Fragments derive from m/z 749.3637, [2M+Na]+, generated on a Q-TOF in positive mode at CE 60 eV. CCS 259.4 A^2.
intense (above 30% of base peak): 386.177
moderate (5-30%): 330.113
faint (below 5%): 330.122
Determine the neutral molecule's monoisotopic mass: 363.1871. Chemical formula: C18H23F2N5O. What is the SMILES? Fc1cc(N2CCCN(C(=O)c3cn(C(C)(C)C)nn3)CC2)ccc1F.
